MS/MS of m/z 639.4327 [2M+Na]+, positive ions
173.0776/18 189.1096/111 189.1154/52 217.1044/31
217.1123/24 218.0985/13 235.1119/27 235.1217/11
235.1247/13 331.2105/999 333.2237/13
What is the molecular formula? C16H28N4O2. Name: 2-(cycloheptyloxy)-N-[1-methyl-3-(propan-2-yl)-1H-1,2,4-triazol-5-yl]propanamide. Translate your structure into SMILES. CC(OC1CCCCCC1)C(=O)Nc1nc(C(C)C)nn1C. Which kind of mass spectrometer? Bruker timsTOF Pro 2. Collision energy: 60 eV. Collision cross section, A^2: 272.2.
